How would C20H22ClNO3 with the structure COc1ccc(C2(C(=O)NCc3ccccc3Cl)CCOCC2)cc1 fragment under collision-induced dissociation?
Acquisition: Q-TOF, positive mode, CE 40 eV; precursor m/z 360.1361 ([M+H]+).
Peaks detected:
121.0652: 66 = C8H9O+
133.0652: 100 = C9H9O+
135.0810: 61 = C9H11O+
147.0810: 76 = C10H11O+
161.0967: 76 = C11H13O+
163.0761: 56 = C10H11O2+
173.0964: 25 = C12H13O+
191.1071: 70 = C12H15O2+
